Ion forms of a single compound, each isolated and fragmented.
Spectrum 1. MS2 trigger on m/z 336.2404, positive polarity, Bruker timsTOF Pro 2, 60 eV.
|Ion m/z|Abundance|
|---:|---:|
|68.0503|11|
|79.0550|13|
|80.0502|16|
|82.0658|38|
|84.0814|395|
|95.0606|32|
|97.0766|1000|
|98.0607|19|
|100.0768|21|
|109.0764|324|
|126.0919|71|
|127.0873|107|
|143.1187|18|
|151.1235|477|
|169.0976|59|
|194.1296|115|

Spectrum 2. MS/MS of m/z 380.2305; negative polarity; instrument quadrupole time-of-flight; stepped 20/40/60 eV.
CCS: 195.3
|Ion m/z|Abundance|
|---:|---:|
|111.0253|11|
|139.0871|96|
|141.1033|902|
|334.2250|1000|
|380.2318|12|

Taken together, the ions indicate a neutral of 335.2331 from 336.2404 as [M+H]+, 335.2323 from 380.2305 as [M+HCOO]-.
Formula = C17H29N5O2
Fragments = from the [M+H]+ precursor, 194.1296 C10H16N3O+; 151.1235 C9H15N2+; 109.0764 C6H9N2+; 97.0766 C5H9N2+; 84.0814 C5H10N+
Name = N-[3-(3,5-dimethyl-1H-pyrazol-1-yl)-2-methylpropyl]-3-acetamidopiperidine-1-carboxamide
Smiles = CC(=O)NC1CCCN(C(=O)NCC(C)Cn2nc(C)cc2C)C1
